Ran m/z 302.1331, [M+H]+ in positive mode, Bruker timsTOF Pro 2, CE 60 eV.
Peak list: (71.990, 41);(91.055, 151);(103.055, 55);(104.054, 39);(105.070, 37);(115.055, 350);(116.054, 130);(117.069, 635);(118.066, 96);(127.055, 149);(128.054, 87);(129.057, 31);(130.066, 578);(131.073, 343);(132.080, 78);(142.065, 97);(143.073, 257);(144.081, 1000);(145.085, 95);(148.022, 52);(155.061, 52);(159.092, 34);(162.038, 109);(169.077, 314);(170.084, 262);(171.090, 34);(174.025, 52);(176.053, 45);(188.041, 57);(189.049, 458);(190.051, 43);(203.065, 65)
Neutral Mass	301.1249
Precursor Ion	C16H20N3OS+
Fragments	189.049 C10H9N2S+, 142.065 C10H8N+, 91.055 C7H7+
Formula	C16H19N3OS
Rdbe	9
Groups	amide; thioether; benzene ring; pyrrolidine; imidazole
Smiles	S(CC(=O)N1CCCC1)c1nccn1-c1cccc(C)c1
